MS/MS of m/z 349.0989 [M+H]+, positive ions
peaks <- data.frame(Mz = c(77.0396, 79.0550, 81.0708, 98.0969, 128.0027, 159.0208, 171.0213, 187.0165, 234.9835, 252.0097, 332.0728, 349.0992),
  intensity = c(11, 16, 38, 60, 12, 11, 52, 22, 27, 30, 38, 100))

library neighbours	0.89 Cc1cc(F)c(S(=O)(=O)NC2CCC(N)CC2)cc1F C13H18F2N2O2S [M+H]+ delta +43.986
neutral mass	348.0911
candidate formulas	C14H21ClN2O4S (+1.6 ppm), C17H17ClF4O (+3.5 ppm), C15H22ClFN2S2 (+5.5 ppm); 113 CHNOPSFCl formulas within 10 ppm
formula	C14H21ClN2O4S
precursor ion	C14H22ClN2O4S+
fragments	332.0728 C14H19ClNO4S+, 252.0097 C8H11ClNO4S+, 234.9835 C8H8ClO4S+, 171.0213 C8H8ClO2+, 159.0208 C7H8ClO2+, 98.0969 C6H12N+, 81.0708 C6H9+, 79.0550 C6H7+
neutral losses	H3N (ammonia) to 332.0728
groups	methoxy, primary amine, sulfonamide, benzene ring, aryl chloride
smiles	C1(N)CCCCC1NS(=O)(=O)c1cc(OC)c(OC)cc1Cl
instrument	Bruker timsTOF Pro 2
collision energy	stepped 20/40/60 eV
ccs	181.3
